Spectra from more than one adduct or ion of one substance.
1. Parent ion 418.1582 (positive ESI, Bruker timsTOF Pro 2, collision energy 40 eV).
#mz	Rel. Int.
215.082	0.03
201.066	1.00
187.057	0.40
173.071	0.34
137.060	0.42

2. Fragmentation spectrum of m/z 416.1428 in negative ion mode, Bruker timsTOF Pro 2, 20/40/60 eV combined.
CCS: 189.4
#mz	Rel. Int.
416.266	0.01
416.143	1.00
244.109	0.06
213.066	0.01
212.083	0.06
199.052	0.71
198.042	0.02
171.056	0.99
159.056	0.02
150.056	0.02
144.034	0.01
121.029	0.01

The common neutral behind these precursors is 417.1509 from 418.1582 as [M+H]+, 417.1501 from 416.1428 as [M-H]-.
FORMULA: C21H21F2N3O4
FRAGMENTS: from the [M+H]+ precursor, 201.066 C11H9N2O2+; 187.057 C9H9F2O2+; 173.071 C10H9N2O+; 137.060 C8H9O2+
SMILES: COc1cc(CN(C)C(=O)CCc2nc3ccccc3c(=O)[nH]2)ccc1OC(F)F
